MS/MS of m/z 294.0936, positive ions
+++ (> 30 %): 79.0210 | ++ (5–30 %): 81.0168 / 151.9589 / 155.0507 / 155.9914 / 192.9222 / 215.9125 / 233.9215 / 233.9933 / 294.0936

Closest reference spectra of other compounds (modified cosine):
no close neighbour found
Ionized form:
[M+H]+
Exact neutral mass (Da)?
293.0863
Give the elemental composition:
C15H13F2NO3
Instrument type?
Orbitrap ID-X
CE:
NCE 20%
